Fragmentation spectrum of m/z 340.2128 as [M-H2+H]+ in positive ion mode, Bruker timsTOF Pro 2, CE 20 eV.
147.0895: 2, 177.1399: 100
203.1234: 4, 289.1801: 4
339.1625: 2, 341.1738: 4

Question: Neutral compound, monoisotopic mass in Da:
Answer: 341.2216
Question: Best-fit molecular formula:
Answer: C19H27N5O
Question: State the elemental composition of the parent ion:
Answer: C19H26N5O+
Question: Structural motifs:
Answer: aniline nitrogen, urea, benzene ring, piperazine, pyrazole
Question: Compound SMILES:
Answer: c1cccc(N2CCN(C(=O)Nc3cn(C)nc3C(C)C)CC2)c1C
Question: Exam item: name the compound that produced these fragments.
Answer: N-[1-methyl-3-(propan-2-yl)-1H-pyrazol-4-yl]-4-(2-methylphenyl)piperazine-1-carboxamide
